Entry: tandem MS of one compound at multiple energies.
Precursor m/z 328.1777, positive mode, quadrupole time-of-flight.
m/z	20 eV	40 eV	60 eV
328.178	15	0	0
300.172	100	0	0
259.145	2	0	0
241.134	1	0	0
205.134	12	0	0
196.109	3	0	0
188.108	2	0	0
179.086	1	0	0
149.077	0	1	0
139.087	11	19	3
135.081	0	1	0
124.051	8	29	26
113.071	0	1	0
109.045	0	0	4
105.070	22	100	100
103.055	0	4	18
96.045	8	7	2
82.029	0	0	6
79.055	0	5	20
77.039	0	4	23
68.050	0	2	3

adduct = [M+H]+
formula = C17H21N5O2
smiles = Cc1ccc(CN2CCC(NC(=O)Cc3cnnn3C)C2=O)cc1
